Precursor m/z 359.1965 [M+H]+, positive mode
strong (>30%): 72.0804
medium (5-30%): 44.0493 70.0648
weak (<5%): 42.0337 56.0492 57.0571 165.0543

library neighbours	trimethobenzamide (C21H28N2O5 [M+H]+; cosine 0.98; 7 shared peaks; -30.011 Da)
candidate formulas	C20H26N2O4 (-0.1 ppm), C12H28ClFN6O3 (-0.9 ppm), C17H30ClF3O2 (+1.6 ppm), C13H26N8O2S (-2.0 ppm); 28 CHNOPSFCl formulas within 5 ppm
formula	C20H26N2O4
precursor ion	C20H27N2O4+
class	Benzene and substituted derivatives / Benzoic acids and derivatives
smiles	COc1ccc(C(=O)NCc2ccc(OCCN(C)C)cc2)cc1OC
name	Itopride
instrument	Orbitrap ID-X
collision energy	60% (normalized)
